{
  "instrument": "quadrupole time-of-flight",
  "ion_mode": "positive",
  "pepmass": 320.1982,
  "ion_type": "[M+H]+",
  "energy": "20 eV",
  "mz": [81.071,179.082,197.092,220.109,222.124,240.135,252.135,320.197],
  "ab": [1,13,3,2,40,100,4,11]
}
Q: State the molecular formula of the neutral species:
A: C17H25N3O3
Q: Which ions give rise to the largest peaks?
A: 240.135 C11H18N3O3+, 222.124 C11H16N3O2+, 179.082 C9H11N2O2+
Q: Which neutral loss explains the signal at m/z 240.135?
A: C6H8
Q: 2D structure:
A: CC1Cc2c(C(=O)N3CCOCCC34CCC4)n[nH]c2C(C)O1
